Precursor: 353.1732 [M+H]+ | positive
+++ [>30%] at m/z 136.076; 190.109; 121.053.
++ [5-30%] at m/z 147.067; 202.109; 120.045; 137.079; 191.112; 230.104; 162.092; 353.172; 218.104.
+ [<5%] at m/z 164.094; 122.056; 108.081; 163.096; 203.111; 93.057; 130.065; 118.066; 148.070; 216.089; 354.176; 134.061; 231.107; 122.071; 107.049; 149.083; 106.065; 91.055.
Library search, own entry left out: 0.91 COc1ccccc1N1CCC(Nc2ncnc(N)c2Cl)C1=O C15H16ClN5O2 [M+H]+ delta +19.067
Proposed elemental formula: C18H20N6O2
Exercise: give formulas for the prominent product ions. 202.109 C10H12N5+, 190.109 C9H12N5+, 147.067 C7H7N4+, 136.076 C8H10NO+, 120.045 C7H6NO+
Ring/double-bond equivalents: 12
Exam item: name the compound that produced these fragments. 3-({1,6-dimethyl-1H-pyrazolo[3,4-d]pyrimidin-4-yl}amino)-1-(2-methoxyphenyl)pyrrolidin-2-one
Any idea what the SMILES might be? COc1ccccc1N1CCC(Nc2nc(C)nc3c2cnn3C)C1=O
Instrument: Bruker timsTOF Pro 2
Collision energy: 40 eV
Collision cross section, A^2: 187.5
